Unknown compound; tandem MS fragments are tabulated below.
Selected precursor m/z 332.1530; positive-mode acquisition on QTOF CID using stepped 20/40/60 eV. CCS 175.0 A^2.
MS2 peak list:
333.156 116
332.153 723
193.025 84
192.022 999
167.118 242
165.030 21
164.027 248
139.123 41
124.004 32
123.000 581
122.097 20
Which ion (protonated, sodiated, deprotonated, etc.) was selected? [M+H]+
Identify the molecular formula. C18H22ClN3O
What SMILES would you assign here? Cn1c(C(=O)N2CCC3CNCC3CC2)c(Cl)c2ccccc21
